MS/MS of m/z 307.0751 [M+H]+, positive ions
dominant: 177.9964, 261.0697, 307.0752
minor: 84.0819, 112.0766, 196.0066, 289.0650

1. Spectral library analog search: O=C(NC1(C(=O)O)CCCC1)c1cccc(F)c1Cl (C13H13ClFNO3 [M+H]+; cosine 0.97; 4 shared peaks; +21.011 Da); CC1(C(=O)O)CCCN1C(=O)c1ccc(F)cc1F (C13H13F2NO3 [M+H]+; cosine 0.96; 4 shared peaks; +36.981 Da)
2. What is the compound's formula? C14H14N2O4S
3. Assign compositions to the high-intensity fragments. 261.0697 C13H13N2O2S+, 196.0066 C8H6NO3S+, 177.9964 C8H4NO2S+
4. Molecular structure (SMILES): CC1(C(=O)O)CCN(C(=O)c2csc(-c3ccoc3)n2)C1
5. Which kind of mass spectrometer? Bruker timsTOF Pro 2
6. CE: 20 eV
7. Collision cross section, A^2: 245.7
